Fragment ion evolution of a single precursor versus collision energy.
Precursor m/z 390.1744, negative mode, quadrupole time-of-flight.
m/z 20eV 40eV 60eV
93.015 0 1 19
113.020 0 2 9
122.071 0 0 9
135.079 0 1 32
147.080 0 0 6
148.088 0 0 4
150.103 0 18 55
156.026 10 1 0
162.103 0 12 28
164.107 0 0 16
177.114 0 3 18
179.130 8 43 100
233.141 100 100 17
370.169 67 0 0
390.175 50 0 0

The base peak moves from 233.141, C12H17N4O-, at the lowest energy to 179.130, C9H15N4-, at the highest.
ADDUCT	[M-H]-
FRAGMENTS	370.169 C19H21FN5O2-, 233.141 C12H17N4O-, 179.130 C9H15N4-, 177.114 C9H13N4-, 162.103 C9H12N3-, 156.026 C7H4F2NO-, 150.103 C8H12N3-
FORMULA	C19H23F2N5O2
SMILES	CCc1nc(C2CCN(C(=O)CCNC(=O)c3ccc(F)cc3F)CC2)n[nH]1
